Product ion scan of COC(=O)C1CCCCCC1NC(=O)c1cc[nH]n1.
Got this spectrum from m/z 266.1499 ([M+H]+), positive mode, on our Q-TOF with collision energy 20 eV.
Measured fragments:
strong (>30%): 123.081 234.125
medium (5-30%): 95.086 112.051
weak (<5%): 95.024 266.151
Collision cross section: 157.0
